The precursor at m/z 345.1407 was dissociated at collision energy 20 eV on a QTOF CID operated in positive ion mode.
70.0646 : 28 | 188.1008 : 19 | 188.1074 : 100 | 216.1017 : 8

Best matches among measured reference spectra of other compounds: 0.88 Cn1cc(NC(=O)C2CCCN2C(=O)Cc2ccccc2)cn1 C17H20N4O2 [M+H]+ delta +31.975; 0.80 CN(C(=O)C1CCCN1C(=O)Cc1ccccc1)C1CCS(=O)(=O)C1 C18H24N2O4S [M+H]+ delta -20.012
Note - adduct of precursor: [M+H]+
Give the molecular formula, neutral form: C19H18F2N2O2
Q: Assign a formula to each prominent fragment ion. 216.1017 C13H14NO2+; 188.1074 C12H14NO+; 70.0646 C4H8N+
Which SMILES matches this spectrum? O=C(Nc1cc(F)ccc1F)C1CCCN1C(=O)Cc1ccccc1
What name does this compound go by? N-(2,5-difluorophenyl)-1-(2-phenylacetyl)pyrrolidine-2-carboxamide
